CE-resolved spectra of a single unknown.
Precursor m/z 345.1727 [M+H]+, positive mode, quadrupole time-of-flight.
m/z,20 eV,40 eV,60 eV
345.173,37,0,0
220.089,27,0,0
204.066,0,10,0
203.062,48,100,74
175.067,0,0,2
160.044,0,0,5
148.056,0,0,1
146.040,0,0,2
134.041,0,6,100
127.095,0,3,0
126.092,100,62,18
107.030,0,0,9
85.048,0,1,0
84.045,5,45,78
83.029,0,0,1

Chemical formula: C18H21FN4O2
SMILES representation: CC(C)N1CC(NC(=O)c2cc(-c3ccc(F)cc3)n(C)n2)CC1=O
